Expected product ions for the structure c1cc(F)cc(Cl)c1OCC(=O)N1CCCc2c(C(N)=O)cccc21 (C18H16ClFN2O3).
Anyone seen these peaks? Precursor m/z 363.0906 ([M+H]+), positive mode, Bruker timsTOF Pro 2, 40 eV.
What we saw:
118.066 19
131.073 11
132.081 12
146.061 6
146.097 4
158.061 3
159.069 12
161.073 2
173.072 3
174.092 40
175.089 21
176.095 16
200.071 4
217.098 100
Collision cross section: 183.0
